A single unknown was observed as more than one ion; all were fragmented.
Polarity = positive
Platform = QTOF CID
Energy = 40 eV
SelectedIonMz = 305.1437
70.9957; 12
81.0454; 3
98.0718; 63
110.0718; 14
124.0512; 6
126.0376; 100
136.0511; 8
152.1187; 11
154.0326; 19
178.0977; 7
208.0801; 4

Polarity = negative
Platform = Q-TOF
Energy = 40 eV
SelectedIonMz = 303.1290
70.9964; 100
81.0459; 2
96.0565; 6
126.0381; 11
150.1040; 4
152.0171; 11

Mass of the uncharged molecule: 304.1364 from 305.1437 as [M+H]+; 304.1363 from 303.1290 as [M-H]-.
What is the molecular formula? C15H20N4OS
Assign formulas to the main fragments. from the [M-H]- precursor, 152.0171 C7H6NOS-, 150.1040 C8H12N3-, 126.0381 C6H8NS-, 96.0565 C4H6N3-
Any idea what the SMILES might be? C(C)c1nc(CC(=O)Nc2c(C)cnn2CC2CC2)cs1
